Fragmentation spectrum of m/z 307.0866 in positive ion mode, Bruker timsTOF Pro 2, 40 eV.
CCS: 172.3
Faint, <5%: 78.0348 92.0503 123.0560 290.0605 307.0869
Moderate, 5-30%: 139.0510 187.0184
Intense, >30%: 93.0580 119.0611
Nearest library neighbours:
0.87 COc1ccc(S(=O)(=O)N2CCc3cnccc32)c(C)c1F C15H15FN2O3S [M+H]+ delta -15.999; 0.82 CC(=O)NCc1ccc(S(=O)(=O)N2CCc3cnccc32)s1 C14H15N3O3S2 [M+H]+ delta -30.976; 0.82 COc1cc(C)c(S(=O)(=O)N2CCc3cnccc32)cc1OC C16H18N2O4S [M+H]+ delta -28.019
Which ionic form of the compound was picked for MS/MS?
[M+H]+
So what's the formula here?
C13H14N4O3S
Functional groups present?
amide, sulfonamide, pyridine
Structure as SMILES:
Cn1cc(S(=O)(=O)N2CCc3cnccc32)cc1C(N)=O
